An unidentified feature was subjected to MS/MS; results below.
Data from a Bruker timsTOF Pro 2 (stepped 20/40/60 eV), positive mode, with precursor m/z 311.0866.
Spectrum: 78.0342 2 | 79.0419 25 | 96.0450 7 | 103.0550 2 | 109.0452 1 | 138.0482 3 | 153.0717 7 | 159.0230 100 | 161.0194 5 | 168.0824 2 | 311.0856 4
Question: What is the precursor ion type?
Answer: [M+H]+
Question: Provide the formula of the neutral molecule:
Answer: C14H15FN2O3S
Question: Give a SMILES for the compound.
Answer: COc1ccc(C(C)NS(=O)(=O)c2cccnc2)cc1F
Question: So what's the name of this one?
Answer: N-[1-(3-fluoro-4-methoxyphenyl)ethyl]pyridine-3-sulfonamide
